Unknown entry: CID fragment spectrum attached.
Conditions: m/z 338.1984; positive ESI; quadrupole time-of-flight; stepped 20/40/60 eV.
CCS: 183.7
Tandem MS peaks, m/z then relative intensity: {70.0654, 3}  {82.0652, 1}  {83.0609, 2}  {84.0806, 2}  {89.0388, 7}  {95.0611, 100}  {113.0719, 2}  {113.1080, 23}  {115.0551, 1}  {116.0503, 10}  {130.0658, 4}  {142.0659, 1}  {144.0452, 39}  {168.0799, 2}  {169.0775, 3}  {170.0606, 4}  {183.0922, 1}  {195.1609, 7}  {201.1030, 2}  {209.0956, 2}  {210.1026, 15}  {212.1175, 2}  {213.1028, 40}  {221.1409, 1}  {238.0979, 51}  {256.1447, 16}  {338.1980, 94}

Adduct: [M+H]+
Fragments: 256.1447 C15H18N3O+, 213.1028 C13H13N2O+, 210.1026 C13H12N3+, 195.1609 C10H19N4+, 144.0452 C9H6NO+, 116.0503 C8H6N+, 113.1080 C6H13N2+, 95.0611 C5H7N2+
Formula: C19H23N5O
Rdbe: 11
Groups: amide; tertiary amine; benzene ring; indole; imidazole
Smiles: Cn1ccnc1CN1CCCN(C(=O)c2cc3ccccc3[nH]2)CC1
